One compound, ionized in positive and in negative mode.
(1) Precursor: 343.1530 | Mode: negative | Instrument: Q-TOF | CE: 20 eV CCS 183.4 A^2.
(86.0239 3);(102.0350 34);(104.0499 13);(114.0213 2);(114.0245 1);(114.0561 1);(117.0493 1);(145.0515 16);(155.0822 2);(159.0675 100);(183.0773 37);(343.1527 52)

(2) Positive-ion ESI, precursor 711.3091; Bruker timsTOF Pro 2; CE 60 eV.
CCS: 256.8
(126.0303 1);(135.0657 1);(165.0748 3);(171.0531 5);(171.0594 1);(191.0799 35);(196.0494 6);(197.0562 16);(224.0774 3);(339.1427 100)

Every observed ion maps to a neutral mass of 344.1603 from 343.1530 as [M-H]-; 344.1599 from 711.3091 as [2M+Na]+.
{"formula": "C16H20N6O3", "fragments": "from the [2M+Na]+ precursor, 224.0774 C8H10N5O3+; 191.0799 C8H12N2NaO2+; 171.0531 C8H8N2NaO+", "smiles": "CC(NC(=O)Cn1nnc(-c2ccccc2)n1)C(=O)N1CCOCC1"}
